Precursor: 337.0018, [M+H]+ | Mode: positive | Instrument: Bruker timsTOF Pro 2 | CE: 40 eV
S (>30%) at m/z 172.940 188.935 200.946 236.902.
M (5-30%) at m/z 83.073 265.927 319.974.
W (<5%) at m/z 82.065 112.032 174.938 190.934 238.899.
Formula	C11H14BrFN2O2S
Fragments	319.974 C11H12BrFNO2S+; 265.927 C10H5BrNOS+; 236.902 C6H3BrFO2S+; 172.940 C6H3BrF+; 83.073 C5H9N+; 82.065 C5H8N+
Groups	primary amine, sulfonamide, benzene ring, pyrrolidine, aryl fluoride, aryl bromide
Smiles	NCC1CCN(S(=O)(=O)c2ccc(F)cc2Br)C1
